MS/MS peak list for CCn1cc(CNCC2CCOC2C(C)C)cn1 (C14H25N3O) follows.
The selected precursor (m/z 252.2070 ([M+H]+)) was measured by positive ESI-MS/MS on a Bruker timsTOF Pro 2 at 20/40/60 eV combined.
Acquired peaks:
81.0451:51[C4H5N2+] 109.0770:100[C6H9N2+] 110.0731:3[C5H8N3+] 252.2085:4[C14H26N3O+]
CCS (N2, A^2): 162.6
